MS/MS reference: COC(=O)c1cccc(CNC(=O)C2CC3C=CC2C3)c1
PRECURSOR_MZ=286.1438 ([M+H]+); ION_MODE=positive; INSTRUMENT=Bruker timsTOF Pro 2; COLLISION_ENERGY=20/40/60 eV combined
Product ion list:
              mass Relative intensity
-------------------------------------
           91.0550                 18
          106.0660                  8
          115.0551                  4
          119.0498                 18
          134.0609                  5
          149.0605                 39
          188.0711                100
          220.0974                 17
          254.1181                  8
          286.1441                 17
CCS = 171.1
